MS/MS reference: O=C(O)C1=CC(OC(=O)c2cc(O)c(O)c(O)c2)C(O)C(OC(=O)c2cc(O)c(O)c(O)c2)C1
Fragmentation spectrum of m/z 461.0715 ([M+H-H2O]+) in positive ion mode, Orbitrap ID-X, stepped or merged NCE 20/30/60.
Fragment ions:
strong (>30%): 153.018
medium (5-30%): 79.018 125.023 143.034
weak (<5%): 461.074
